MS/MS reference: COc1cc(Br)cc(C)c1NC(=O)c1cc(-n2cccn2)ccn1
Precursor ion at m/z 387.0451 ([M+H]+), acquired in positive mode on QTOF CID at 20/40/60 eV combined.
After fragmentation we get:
LARGE at m/z 144.0564, 369.0354, 387.0454.
MEDIUM at m/z 76.0190, 162.0667, 172.0512, 247.0988, 261.1136, 275.0939, 289.1092, 290.1167, 354.0114.
SMALL at m/z 117.0453, 260.1068, 272.1053.
CCS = 179.1
